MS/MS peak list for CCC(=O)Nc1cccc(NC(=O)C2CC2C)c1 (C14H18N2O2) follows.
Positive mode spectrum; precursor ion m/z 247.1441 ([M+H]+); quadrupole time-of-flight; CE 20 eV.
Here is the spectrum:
#	mz	Height	ion
1	83.0500	0.10	C5H7O+
2	109.0766	0.17	C6H9N2+
3	135.0558	0.12	C7H7N2O+
4	148.0763	0.05	C9H10NO+
5	163.0872	0.03	C9H11N2O+
6	165.1027	1.00	C9H13N2O+
7	191.0822	0.34	C10H11N2O2+
8	191.1187	0.51	C11H15N2O+
9	192.1022	0.02
10	229.1345	0.41	C14H17N2O+
11	247.1446	0.93	C14H19N2O2+
CCS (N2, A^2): 159.9
